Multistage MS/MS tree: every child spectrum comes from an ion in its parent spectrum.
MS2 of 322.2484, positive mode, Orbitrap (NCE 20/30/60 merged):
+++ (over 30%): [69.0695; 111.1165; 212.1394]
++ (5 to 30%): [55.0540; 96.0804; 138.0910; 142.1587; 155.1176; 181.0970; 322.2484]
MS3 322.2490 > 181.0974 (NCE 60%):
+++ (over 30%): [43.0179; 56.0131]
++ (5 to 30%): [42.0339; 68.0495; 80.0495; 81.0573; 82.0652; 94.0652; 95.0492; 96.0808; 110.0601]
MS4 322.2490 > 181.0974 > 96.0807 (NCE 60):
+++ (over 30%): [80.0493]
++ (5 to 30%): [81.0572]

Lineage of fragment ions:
C18H32N3O2+ -(C9H19N)-> C9H13N2O2+ -(C3H3NO2)-> C6H10N+
{"adduct": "[M+H]+", "formula": "C18H31N3O2", "smiles": "C(NC(=O)N(C)C1CCC(C)(C)CC1)C(C)c1c(C)noc1C"}
